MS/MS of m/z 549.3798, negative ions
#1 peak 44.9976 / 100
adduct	[M+HCOO]-
neutral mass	504.3815
candidate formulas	C31H52O5 (+0.2 ppm), C32H48N4O (-2.4 ppm), C19H47F3N10O2 (-3.9 ppm); 18 CHNOPSFCl formulas within 5 ppm
formula	C31H52O5
smiles	COC(C)(C)C(O)C(O)CC(C)C1=C2CC(O)C3C4(C)CCC(=O)C(C)(C)C4CCC3(C)C2(C)CC1
name	25-MethoxyalisolA
reported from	Alisma plantago-aquatica
instrument	Orbitrap ID-X
collision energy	NCE 60%
